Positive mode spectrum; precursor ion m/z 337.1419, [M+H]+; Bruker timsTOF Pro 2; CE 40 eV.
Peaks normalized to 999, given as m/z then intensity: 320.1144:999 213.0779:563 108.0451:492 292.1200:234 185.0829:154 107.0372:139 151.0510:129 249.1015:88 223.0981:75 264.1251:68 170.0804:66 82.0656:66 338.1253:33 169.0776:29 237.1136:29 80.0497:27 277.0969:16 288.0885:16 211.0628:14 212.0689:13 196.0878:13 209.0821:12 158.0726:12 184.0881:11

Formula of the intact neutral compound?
C17H16N6O2
Molecular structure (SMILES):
Cn1cc(C(N)=O)cc1C(=O)Nc1ccc(Nc2ncccn2)cc1
